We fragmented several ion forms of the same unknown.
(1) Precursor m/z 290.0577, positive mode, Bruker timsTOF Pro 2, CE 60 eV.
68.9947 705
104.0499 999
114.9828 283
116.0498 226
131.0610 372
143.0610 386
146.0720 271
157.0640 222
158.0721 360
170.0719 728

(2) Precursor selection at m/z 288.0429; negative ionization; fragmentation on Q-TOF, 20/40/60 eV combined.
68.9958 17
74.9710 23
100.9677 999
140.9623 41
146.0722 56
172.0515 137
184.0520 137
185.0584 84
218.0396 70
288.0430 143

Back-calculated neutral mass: 289.0504 from 290.0577 as [M+H]+, 289.0502 from 288.0429 as [M-H]-.
Question: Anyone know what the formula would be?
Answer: C11H10F3N3OS
Question: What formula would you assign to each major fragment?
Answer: from the [M+H]+ precursor, 116.0498 C8H6N+; 114.9828 C2H2F3S+; 68.9947 CF3+
Question: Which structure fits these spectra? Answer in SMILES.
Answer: FC(F)(F)SCC(=O)Nc1ccc(C)c2cn[nH]c12
